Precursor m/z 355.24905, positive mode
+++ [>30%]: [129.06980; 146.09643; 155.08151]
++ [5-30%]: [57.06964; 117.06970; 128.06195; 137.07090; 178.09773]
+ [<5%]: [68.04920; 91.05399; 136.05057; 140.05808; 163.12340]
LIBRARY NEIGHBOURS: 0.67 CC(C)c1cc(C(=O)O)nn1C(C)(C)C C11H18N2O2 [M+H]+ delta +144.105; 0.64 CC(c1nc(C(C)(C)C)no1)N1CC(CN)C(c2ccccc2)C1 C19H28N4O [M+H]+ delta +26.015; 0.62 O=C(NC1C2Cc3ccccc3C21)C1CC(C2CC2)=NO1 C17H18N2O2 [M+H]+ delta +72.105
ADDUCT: [M+H]+
NEUTRAL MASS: 354.2420
FORMULA: C21H30N4O
PRECURSOR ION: C21H31N4O+
FRAGMENTS: 178.09773 C9H12N3O+; 146.09643 C10H12N+; 137.07090 C7H9N2O+; 129.06980 C10H9+; 117.06970 C9H9+
GROUPS: amide, primary amine, benzene ring, pyrrolidine, pyrazole
SMILES: CC(C)c1cc(C(=O)N2CC(N)C(c3ccccc3)C2)nn1C(C)(C)C
INSTRUMENT: Orbitrap ID-X
COLLISION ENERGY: NCE 60
